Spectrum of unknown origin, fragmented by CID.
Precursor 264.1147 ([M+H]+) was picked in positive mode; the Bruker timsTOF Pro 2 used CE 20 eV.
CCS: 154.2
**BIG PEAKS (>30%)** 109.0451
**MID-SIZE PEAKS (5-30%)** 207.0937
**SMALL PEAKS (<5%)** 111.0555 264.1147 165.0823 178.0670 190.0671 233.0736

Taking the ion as [M+H]+, the neutral mass is 264.1147 - 1.0073 = 263.1074 Da.
15 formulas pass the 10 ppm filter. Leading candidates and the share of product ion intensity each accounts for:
C13H14FN3O2 +1.6 ppm, 100%
C10H15F2N3O3 -2.8 ppm, 96%
C8H15ClFN7 +4.8 ppm, 93%
Selected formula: C13H14FN3O2 (error +1.6 ppm, RDBE 8).
Diagnostic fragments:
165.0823 C9H10FN2+, loss of C4H5NO2
109.0451 C7H6F+, loss of C6H9N3O2; fluorobenzyl
Note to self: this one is Cc1cc(NC(=O)N(C)Cc2ccc(F)cc2)no1, C13H14FN3O2.
